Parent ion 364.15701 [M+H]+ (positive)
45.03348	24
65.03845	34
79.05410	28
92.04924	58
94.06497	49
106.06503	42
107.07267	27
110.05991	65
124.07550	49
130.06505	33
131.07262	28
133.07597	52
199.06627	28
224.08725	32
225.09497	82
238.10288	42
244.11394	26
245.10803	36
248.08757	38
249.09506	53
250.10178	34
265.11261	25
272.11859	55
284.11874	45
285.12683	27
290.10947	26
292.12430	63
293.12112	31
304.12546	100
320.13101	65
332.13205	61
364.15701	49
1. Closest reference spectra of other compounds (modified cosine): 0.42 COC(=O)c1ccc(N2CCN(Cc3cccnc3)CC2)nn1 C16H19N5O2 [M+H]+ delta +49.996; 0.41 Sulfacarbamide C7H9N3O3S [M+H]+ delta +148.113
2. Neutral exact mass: 363.1495
3. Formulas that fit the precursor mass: C20H18FN5O (+0.5 ppm), C13H26N5O3PS (+0.9 ppm), C10H24F3N7S2 (+2.9 ppm); 36 CHNOPSFCl formulas within 5 ppm
4. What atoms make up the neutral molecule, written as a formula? C20H18FN5O
5. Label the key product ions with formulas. 332.13205 C19H15FN5+, 320.13101 C18H15FN5+, 94.06497 C6H8N+, 92.04924 C6H6N+, 45.03348 C2H5O+
6. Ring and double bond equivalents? 14
7. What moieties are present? alcohol, benzene ring, pyridine, pyrazole, aryl fluoride
8. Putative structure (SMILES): Cc1cccc(-c2[nH]ncc2-c2ccc(F)c(-c3cnn(CCO)c3)c2)n1
9. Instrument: Orbitrap ID-X
10. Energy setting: 60% (normalized)
